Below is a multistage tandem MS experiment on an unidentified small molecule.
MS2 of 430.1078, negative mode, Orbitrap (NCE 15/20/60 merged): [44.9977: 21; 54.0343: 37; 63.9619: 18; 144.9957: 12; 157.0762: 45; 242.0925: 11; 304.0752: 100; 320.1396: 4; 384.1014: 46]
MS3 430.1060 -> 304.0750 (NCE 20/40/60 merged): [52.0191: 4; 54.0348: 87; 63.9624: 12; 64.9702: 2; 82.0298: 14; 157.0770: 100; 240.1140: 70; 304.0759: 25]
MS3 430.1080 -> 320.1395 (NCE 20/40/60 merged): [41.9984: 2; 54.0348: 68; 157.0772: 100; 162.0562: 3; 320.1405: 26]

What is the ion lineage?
C20H20N3O6S- -(C6H6O3)-> C14H14N3O3S-
PRECURSOR_TYPE: [M+HCOO]-. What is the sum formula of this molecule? C19H19N3O4S. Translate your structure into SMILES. c1(-c2cc(C(=O)N3CC(S(=O)(=O)Cc4ccco4)C3)n(C)n2)ccccc1.
